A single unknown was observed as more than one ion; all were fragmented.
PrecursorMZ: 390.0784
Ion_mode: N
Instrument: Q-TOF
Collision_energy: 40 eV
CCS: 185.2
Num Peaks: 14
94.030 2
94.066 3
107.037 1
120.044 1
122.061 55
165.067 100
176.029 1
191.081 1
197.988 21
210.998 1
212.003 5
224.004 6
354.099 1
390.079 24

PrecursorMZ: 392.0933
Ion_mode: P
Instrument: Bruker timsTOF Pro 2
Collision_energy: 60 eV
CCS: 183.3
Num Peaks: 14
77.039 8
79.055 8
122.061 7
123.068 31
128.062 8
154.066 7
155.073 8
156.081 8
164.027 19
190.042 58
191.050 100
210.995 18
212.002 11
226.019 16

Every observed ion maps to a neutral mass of 391.0857 from 390.0784 as [M-H]-, 391.0860 from 392.0933 as [M+H]+.
Formula	C19H19Cl2N3O2
Fragments	from the [M+H]+ precursor, 226.019 C11H10Cl2N+; 212.002 C10H8Cl2N+; 190.042 C11H9ClN+; 164.027 C9H7ClN+; 156.081 C11H10N+
Smiles	c1(CC)cc(C(=O)NCCc2c(C)[nH]c3c(Cl)ccc(Cl)c23)cc(=O)[nH]1
